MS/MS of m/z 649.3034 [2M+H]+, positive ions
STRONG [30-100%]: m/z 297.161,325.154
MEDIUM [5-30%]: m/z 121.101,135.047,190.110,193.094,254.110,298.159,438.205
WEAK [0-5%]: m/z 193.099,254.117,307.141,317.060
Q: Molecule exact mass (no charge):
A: 324.1474
Q: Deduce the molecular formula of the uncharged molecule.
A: C19H20N2O3
Q: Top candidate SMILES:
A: Cc1ccccc1C1C(=O)NCCN1Cc1ccc(C(=O)O)cc1
Q: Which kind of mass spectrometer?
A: Bruker timsTOF Pro 2
Q: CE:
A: 40 eV
Q: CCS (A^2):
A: 244.6
